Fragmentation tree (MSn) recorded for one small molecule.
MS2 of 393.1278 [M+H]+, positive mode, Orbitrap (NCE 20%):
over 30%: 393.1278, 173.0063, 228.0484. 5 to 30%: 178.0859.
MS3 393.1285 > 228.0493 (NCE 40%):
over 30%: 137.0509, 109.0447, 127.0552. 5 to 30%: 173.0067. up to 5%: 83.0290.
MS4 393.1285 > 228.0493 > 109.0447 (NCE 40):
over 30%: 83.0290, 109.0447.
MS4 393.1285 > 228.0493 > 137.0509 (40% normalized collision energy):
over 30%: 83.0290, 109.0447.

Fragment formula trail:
C19H22FN2O4S+ -(C9H11NO2)-> C10H11FNO2S+ -(C3H5NO2S)-> C7H6F+
- Suggest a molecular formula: C19H21FN2O4S
- Putative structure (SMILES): Cc1cc(S(=O)(=O)N2CC(Oc3cc(C)n(C4CC4)c(=O)c3)C2)ccc1F
